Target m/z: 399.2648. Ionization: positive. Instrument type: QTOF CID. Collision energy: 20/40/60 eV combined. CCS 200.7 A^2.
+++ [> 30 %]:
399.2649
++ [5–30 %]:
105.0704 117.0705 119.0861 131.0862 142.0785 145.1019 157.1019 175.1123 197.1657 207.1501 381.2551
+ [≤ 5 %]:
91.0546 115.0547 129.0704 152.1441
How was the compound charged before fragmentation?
[M+H]+
Which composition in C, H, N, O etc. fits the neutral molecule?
C24H34N2O3
SMILES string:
Cc1ccccc1C1(C(=O)NC2CCCN(C3CCCCC3)C2=O)CCOCC1
Name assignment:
N-(1-cyclohexyl-2-oxopiperidin-3-yl)-4-(2-methylphenyl)oxane-4-carboxamide
